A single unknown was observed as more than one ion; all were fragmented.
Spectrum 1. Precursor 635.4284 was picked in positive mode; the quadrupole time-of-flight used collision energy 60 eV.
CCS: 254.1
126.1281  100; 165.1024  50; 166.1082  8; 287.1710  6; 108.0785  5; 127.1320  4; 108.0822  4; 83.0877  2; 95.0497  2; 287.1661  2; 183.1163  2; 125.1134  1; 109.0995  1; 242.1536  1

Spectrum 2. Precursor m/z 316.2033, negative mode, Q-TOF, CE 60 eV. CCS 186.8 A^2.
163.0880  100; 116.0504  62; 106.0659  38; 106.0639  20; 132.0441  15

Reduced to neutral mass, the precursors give 317.2106 from 635.4284 as [2M+H]+, 317.2106 from 316.2033 as [M-H]-.
Q: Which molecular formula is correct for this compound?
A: C18H27N3O2
Q: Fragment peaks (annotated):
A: from the [2M+H]+ precursor, 165.1024 C9H13N2O+, 126.1281 C8H16N+, 108.0822 C7H10N+
Q: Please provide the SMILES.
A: CNC(=O)c1ccc(C)c(NC(=O)C(N)CC2CCCCC2)c1
